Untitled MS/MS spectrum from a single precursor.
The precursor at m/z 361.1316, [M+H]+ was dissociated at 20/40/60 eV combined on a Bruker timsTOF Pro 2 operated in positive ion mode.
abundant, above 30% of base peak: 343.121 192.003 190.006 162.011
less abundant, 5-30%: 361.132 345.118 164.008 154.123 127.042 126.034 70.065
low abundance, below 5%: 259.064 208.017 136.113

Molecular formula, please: C19H21ClN2O3
Output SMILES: O=C(c1ccc(Cl)c2cccnc12)N1CCCC1C1COCCC1O
